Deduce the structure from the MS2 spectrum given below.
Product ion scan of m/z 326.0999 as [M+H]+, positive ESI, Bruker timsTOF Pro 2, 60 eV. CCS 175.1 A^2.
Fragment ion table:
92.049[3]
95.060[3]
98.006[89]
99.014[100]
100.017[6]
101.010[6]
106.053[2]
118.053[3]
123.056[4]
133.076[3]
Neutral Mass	325.0919
Precursor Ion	C14H20N3O2S2+
Fragments	99.014 C4H5NS+, 98.006 C4H4NS+, 92.049 C6H6N+
Formula	C14H19N3O2S2
Rdbe	7
Groups	sulfone, pyridine, thiazole
Smiles	s1ccnc1CN(C)c1ccc(S(=O)(=O)C(C)(C)C)nc1
